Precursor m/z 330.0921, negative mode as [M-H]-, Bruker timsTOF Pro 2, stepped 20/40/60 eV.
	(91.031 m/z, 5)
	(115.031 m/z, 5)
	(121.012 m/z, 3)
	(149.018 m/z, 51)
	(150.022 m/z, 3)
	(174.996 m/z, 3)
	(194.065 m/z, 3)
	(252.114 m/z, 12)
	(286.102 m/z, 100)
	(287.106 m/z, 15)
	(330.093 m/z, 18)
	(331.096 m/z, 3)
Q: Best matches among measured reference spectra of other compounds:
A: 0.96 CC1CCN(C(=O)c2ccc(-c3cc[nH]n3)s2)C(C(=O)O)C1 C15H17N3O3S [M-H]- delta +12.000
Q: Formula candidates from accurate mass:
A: C16H17N3O3S (+0.9 ppm), C14H19F2N3S2 (+1.6 ppm), C13H18ClF4NO2 (+9.5 ppm); 65 CHNOPSFCl formulas within 10 ppm
Q: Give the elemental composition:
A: C16H17N3O3S
Q: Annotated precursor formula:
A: C16H16N3O3S-
Q: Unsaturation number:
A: 10
Q: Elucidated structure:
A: O=C(O)C1C2CCCC2CN1C(=O)c1ccc(-c2cc[nH]n2)s1
